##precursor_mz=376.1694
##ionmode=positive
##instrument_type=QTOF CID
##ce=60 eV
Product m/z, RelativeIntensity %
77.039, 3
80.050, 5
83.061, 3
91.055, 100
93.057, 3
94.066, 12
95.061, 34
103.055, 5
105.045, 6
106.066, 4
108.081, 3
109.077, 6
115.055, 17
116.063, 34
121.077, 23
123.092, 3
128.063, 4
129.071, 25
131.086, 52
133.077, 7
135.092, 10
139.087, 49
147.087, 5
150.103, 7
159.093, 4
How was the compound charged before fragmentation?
[M+H]+
What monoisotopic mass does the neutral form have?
375.1617
Give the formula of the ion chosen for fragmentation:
C19H26N3O3S+
Annotate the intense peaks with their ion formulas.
139.087 C7H11N2O+, 131.086 C10H11+, 116.063 C9H8+, 95.061 C5H7N2+, 91.055 C7H7+
Fragment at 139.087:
C7H11N2O+
What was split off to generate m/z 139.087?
C12H15NO2S
What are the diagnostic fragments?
91.055 = benzyl/tropylium
What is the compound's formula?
C19H25N3O3S
Double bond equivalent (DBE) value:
9
Groups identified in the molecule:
alcohol, sulfonamide, benzene ring, pyrrolidine, pyrazole
Give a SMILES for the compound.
c1cc(S(=O)(=O)N2CC(CO)C(c3cnn(C)c3)C2)cc2c1CCCC2
